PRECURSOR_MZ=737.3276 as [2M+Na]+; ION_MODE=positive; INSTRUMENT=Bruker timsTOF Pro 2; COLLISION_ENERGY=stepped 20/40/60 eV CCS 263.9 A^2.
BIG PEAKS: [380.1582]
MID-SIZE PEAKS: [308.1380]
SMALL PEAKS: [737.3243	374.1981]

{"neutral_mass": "357.1689", "precursor_ion": "C38H46N6NaO8+", "fragments": "380.1582 C19H23N3NaO4+, 308.1380 C16H19N3NaO2+", "formula": "C19H23N3O4", "rdbe": "10", "groups": "carboxylic acid; amide; benzene ring; pyrazole", "smiles": "Cc1nn(CCC(=O)O)c(C)c1NC(=O)c1cccc(C2CCOC2)c1", "name": "3-{3,5-dimethyl-4-[3-(oxolan-3-yl)benzamido]-1H-pyrazol-1-yl}propanoic acid"}
